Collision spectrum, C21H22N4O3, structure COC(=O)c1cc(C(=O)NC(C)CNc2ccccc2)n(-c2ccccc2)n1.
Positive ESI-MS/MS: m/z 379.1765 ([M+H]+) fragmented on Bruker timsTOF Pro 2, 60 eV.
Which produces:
Big peaks, >30% at m/z 197.0350 [C11H5N2O2+] 229.0611 [C12H9N2O3+] 116.0501 [C8H6N+] 142.0531 [C9H6N2+] 196.0509 [C11H6N3O+] 171.0560 [C10H7N2O+] 77.0389 [C6H5+].
Mid-size peaks, 5-30% at m/z 157.0766 [C10H9N2+].
